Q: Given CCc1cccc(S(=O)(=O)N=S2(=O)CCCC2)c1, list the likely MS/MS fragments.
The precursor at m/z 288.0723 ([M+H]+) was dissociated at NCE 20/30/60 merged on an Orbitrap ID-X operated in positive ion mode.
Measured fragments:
61.0103 ... 64
79.0538 ... 611 [C6H7+]
95.0487 ... 252
103.0538 ... 392 [C8H7+]
105.0695 ... 290 [C8H9+]
123.0801 ... 1000
163.9588 ... 105 [C4H4O3S2+]
169.0317 ... 324 [C8H9O2S+]
288.0728 ... 423
